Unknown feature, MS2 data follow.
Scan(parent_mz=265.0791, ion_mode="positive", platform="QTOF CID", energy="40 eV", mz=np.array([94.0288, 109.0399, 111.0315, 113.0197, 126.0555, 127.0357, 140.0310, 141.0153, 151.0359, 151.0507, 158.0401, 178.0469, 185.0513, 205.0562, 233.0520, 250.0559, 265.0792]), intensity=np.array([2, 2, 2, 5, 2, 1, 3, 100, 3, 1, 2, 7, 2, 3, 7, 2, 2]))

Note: [M+H]+ assumed; M = 265.0791 - 1.0073 = 264.0718 Da.
Of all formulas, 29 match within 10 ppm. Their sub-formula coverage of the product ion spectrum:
C8H8N8O3 -0.4 ppm, 84%
C8H16N4O2S2 +1.3 ppm, 94%
C13H10F2N2O2 +3.0 ppm, 98%
C6H7F3N8O +8.8 ppm, 88%
C10H14F2N2O2S -9.8 ppm, 86%
Best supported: C13H10F2N2O2, mass error +3.0 ppm, RDBE 9.
Main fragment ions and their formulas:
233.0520 C12H7F2N2O+, loss of methanol (CH4O)
141.0153 C7H3F2O+, loss of C6H8N2O
140.0310 C7H4F2N+, loss of C6H7NO2
113.0197 C6H3F2+, loss of C7H8N2O2
Annotated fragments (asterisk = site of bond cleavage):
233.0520 *c1ccc(NC(=O)c2ccc(F)cc2F)cn1
141.0153 *C(=O)c1ccc(F)cc1F
113.0197 *c1ccc(F)cc1F
Formula C13H10F2N2O2 - structure COc1ccc(NC(=O)c2ccc(F)cc2F)cn1.
